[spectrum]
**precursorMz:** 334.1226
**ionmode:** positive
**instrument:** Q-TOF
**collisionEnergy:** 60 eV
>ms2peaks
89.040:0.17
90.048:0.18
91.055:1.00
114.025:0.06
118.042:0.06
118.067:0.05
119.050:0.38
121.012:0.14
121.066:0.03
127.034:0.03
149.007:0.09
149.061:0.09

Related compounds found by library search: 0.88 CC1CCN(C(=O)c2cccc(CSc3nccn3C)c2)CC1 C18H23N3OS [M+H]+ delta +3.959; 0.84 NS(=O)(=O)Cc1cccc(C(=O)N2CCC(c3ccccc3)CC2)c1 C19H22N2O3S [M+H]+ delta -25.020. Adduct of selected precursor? [M+H]+. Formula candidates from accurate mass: C16H19N3O3S (+1.8 ppm), C12H19N3O8 (-5.7 ppm), C9H20FN3O9 (-9.1 ppm); 68 CHNOPSFCl formulas within 10 ppm. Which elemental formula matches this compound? C16H19N3O3S. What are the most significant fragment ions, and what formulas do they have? 149.007 C8H5OS+, 121.012 C7H5S+, 119.050 C8H7O+, 118.067 C8H8N+, 114.025 C4H6N2S+, 91.055 C7H7+, 90.048 C7H6+, 89.040 C7H5+. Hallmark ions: 91.055 = benzyl/tropylium. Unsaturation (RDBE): 9. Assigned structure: COC(=O)CCNC(=O)c1cccc(CSc2nccn2C)c1.
